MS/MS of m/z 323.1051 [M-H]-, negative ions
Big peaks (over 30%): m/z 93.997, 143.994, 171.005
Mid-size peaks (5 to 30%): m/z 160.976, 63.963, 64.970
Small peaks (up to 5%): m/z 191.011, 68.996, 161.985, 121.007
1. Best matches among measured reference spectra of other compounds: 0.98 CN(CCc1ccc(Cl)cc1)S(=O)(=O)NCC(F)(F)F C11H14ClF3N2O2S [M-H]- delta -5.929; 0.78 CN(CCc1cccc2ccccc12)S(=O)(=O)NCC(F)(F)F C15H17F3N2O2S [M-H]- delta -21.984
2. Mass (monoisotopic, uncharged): 324.1119
3. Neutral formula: C13H19F3N2O2S
4. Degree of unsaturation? 4
5. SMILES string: Cc1ccc(CC(C)N(C)S(=O)(=O)NCC(F)(F)F)cc1
6. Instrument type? Bruker timsTOF Pro 2
7. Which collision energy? 40 eV
8. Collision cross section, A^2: 170.4
